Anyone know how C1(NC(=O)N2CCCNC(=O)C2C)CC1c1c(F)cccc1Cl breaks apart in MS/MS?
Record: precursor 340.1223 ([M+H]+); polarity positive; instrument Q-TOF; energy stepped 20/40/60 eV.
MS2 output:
127.087:999 129.103:344 101.108:256 323.097:223 312.129:219 295.102:198 340.123:166 134.054:145 84.082:123 269.086:107 86.061:104 133.045:87 169.022:58 143.007:41 186.049:28 295.066:22
